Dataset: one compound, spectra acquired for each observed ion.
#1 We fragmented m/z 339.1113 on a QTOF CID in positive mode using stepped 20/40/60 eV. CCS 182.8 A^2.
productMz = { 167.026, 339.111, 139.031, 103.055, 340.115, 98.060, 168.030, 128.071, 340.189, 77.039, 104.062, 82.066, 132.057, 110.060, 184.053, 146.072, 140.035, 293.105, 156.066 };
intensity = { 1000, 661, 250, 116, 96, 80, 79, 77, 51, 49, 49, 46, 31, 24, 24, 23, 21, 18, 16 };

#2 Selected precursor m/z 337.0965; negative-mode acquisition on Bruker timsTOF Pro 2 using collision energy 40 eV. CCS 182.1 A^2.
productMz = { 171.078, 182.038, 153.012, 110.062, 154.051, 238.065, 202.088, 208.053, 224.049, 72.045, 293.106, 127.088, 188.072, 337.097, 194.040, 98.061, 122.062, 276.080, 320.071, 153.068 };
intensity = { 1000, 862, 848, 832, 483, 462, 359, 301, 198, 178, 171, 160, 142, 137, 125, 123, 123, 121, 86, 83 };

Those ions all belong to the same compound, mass 338.1040 from 339.1113 as [M+H]+, 338.1038 from 337.0965 as [M-H]-.
Question: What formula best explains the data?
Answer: C16H19ClN2O4
Question: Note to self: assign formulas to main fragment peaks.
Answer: from the [M-H]- precursor, 182.038 C9H9ClNO-; 171.078 C7H11N2O3-; 154.051 C7H8NO3-; 153.012 C8H6ClO-; 110.062 C6H8NO-
Question: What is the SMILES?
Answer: O=C(NCc1cc(Cl)cc2c1OCC2)C1CCC(C(=O)O)NC1
